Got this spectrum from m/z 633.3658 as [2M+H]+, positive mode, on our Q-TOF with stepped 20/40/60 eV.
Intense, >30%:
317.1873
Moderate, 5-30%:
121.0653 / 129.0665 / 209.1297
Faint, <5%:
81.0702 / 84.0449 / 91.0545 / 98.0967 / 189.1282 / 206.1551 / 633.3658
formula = C18H24N2O3
fragments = 317.1873 C18H25N2O3+, 209.1297 C11H17N2O2+, 129.0665 C5H9N2O2+, 121.0653 C8H9O+, 98.0967 C6H12N+, 84.0449 C4H6NO+
groups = amide; lactam; methoxy; benzene ring
smiles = c1cccc(OC)c1C1(CNC(=O)C2CCC(=O)N2)CCCC1
